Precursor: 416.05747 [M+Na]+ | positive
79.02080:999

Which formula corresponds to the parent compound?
C17H20BrN3O3
Instrument:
Orbitrap ID-X
CE:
45% (normalized)
